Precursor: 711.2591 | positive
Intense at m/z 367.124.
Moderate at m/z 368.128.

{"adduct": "[2M+Na]+", "formula": "C16H19F3N2O3", "precursor_ion": "C32H38F6N4NaO6+", "instrument": "Bruker timsTOF Pro 2", "collision_energy": "60 eV", "ccs": "235.2"}
